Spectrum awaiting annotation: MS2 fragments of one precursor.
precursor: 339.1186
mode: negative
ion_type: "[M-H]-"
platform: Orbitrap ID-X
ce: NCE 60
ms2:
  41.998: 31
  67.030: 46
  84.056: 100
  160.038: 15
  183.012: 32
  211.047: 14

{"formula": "C14H15F3N6O", "smiles": "NCCNc1ncc(C(N)=O)c(Nc2cccc(C(F)(F)F)c2)n1", "name": "Syk Inhibitor II"}
